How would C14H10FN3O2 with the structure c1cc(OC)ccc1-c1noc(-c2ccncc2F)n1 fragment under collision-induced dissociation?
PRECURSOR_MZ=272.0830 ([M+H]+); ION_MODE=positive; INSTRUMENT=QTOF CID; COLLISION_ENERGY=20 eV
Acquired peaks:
w (<5%): [148.0641; 257.0596 [C13H8FN3O2+]]
m (5-30%): [124.0199; 139.0308; 244.0890 [C13H11FN3O+]]
s (>30%): [97.0329 [C5H4FN+]; 125.0276; 272.0837 [C14H11FN3O2+]]
